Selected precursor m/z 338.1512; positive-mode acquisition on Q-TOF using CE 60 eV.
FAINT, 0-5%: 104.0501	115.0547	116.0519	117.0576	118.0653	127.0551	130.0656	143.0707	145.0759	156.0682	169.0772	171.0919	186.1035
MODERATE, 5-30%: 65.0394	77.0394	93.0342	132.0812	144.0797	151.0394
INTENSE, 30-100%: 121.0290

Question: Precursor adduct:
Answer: [M+H]+
Question: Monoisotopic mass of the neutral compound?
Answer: 337.1426
Question: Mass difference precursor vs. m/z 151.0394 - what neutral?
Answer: C11H13N3
Question: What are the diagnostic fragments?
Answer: 77.0394 = phenyl
Question: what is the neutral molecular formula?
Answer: C19H19N3O3
Question: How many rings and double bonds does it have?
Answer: 12
Question: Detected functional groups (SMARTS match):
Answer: amide; benzene ring; furan; pyrazole
Question: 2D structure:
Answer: CCc1c(NC(=O)c2occ3c2CCOC3)cnn1-c1ccccc1
